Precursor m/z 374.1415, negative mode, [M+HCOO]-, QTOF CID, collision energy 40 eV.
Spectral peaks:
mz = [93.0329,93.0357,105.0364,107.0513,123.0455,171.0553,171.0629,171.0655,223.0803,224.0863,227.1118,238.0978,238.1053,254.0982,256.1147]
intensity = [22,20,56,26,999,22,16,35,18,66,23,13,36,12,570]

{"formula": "C19H20FNO3", "smiles": "CC(Oc1cccc(CO)c1)C(=O)NC1(c2ccc(F)cc2)CC1"}
